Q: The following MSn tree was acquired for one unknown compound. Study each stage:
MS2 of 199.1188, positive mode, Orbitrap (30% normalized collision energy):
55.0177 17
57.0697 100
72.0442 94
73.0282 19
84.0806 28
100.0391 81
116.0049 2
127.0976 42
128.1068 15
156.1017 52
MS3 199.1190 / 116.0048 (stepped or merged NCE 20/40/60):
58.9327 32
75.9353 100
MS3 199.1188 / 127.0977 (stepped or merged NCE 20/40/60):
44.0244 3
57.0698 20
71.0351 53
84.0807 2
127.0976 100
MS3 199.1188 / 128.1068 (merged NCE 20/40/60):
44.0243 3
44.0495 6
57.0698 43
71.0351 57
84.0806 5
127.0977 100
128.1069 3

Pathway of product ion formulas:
C8H15N4O2+, minus C3H4O2 gives C5H11N4+
ADDUCT: [M+H]+
FORMULA: C8H14N4O2
SMILES: CC(C(=O)O)n1nnnc1C(C)(C)C
NAME: 2-(5-tert-butyl-1H-1,2,3,4-tetrazol-1-yl)propanoic acid
